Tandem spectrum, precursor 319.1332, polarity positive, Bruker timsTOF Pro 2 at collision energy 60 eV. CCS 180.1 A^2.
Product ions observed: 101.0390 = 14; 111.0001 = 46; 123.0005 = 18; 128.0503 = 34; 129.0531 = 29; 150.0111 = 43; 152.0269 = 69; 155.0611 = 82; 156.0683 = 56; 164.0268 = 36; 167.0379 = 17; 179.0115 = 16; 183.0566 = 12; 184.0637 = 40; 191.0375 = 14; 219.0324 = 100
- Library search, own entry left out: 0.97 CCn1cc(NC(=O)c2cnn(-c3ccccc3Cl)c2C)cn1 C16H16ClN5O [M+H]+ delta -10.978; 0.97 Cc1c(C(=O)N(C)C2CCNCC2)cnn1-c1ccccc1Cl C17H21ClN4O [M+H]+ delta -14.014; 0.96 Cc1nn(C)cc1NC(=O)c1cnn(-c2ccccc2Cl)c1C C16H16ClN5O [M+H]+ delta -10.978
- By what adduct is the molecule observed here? [M+H]+
- Neutral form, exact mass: 318.1247
- Which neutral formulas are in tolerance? C18H19FO4 (-2.6 ppm), C10H21ClF2N4O3 (-3.5 ppm), C16H19ClN4O (+3.7 ppm), C11H19FN6O2S (-4.7 ppm); 55 CHNOPSFCl formulas within 10 ppm
- Top-ranked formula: C16H19ClN4O
- MS2 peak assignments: 219.0324 C11H8ClN2O+, 191.0375 C10H8ClN2+, 156.0683 C10H8N2+, 155.0611 C10H7N2+, 111.0001 C6H4Cl+
- Groups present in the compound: amide, secondary amine, benzene ring, pyrrolidine, pyrazole, aryl chloride
- Known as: 1-(2-chlorophenyl)-N,5-dimethyl-N-(pyrrolidin-3-yl)-1H-pyrazole-4-carboxamide
- Top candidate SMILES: c1ccc(-n2ncc(C(=O)N(C)C3CCNC3)c2C)c(Cl)c1
